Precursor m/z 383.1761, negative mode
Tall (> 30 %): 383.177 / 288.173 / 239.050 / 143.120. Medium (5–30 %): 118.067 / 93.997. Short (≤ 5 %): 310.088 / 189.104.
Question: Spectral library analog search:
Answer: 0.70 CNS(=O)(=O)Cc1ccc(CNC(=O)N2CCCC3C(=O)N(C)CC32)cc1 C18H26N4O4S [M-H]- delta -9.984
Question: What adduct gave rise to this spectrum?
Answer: [M-H]-
Question: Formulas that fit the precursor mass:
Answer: C17H28N4O4S (+0.7 ppm), C14H29FN4O5S (-2.3 ppm), C13H28N4O9 (-5.9 ppm), C22H28N2O2S (-9.8 ppm); 80 CHNOPSFCl formulas within 10 ppm
Question: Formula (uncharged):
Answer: C17H28N4O4S
Question: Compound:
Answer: N-tert-butyl-2-{methyl[({4-[(methylsulfamoyl)methyl]phenyl}methyl)carbamoyl]amino}acetamide
Question: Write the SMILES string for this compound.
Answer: CC(C)(C)NC(=O)CN(C)C(=O)NCc1ccc(CS(=O)(=O)NC)cc1
Question: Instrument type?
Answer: Bruker timsTOF Pro 2
Question: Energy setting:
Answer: 20 eV
Question: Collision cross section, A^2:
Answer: 183.5
